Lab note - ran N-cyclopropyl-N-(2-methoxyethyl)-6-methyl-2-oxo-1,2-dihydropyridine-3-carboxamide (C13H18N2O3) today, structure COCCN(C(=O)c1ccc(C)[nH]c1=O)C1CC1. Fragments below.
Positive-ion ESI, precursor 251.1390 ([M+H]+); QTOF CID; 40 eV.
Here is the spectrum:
       m/z (Th)  norm. int. [%]      assignment
===============================================
       158.0596               3
       136.0404             100        C7H6NO2+
       126.0546               5        C6H8NO2+
       108.0460              35         C6H6NO+
        81.0328               6          C5H5O+
        80.0509              15          C5H6N+
